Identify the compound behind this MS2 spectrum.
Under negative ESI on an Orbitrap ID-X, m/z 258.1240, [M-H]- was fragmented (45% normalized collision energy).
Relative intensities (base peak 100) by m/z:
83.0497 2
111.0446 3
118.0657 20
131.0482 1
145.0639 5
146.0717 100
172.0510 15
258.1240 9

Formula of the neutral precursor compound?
C14H17N3O2
Candidate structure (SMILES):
Cc1[nH]nc2cc(NC(=O)C3CCOCC3)ccc12
